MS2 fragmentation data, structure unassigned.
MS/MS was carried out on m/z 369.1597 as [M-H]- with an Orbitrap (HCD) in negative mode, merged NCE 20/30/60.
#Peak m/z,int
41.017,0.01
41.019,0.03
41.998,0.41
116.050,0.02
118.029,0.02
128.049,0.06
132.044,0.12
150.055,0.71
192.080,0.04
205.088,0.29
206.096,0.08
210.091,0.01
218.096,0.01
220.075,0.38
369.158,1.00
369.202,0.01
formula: C24H22N2O2
smiles: COc1ccc(C(=O)NCC(c2ccccc2)c2c[nH]c3ccccc23)cc1
name: N-[2-(1H-indol-3-yl)-2-phenylethyl]-4-methoxybenzamide
